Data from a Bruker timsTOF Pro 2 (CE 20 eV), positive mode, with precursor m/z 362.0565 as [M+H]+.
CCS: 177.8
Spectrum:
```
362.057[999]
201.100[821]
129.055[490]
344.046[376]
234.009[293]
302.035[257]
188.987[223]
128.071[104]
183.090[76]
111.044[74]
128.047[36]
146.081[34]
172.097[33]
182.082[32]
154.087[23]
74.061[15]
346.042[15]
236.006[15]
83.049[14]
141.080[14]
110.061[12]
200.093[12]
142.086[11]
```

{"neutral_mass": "361.0484", "precursor_ion": "C15H18Cl2NO5+", "fragments": "344.046 C15H16Cl2NO4+; 201.100 C9H15NO4+; 129.055 C6H9O3+", "neutral_losses": "H2O (water) to 344.046", "formula": "C15H17Cl2NO5", "rdbe": "7", "groups": "carboxylic acid, amide, benzene ring, aryl chloride", "smiles": "CC(Oc1ccc(Cl)cc1Cl)C(=O)NC1(CC(=O)O)CCOC1"}
